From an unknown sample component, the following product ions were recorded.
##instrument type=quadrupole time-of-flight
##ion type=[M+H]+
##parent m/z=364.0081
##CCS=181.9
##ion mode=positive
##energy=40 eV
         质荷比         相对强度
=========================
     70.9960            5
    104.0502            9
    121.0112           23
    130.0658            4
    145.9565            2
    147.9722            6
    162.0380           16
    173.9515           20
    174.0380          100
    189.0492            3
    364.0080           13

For [M+H]+ the neutral molecule weighs 364.0081 - 1.0073 = 363.0008.
Note: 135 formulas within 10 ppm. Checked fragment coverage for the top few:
C12H12ClFN3O3PS -0.4 ppm, 97%
C13H12Cl2FN3O2S -0.8 ppm, 97%
C9H10ClF4N5S2 +1.6 ppm, 85%
C14H16Cl2NO2PS -2.3 ppm, 96%
C16H11Cl2N3OS +2.3 ppm, 97%
Equal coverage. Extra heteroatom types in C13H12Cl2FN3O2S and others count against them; C16H11Cl2N3OS stands (+2.3 ppm, RDBE 12).
Working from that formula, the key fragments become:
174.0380 C10H8NS+, loss of C6H4Cl2N2O
173.9515 C6H2Cl2NO+, loss of C10H10N2S
162.0380 C9H8NS+, loss of C7H4Cl2N2O
147.9722 C5H4Cl2N+, loss of C11H8N2OS
Fragments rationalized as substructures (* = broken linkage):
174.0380 *Cc1cnc(-c2ccccc2)s1
173.9515 *C(=O)c1c(Cl)cncc1Cl
162.0380 *c1cnc(-c2ccccc2)s1
147.9722 *c1c(Cl)cncc1Cl
Our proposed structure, O=C(NCc1cnc(-c2ccccc2)s1)c1c(Cl)cncc1Cl, matches the formula C16H11Cl2N3OS.
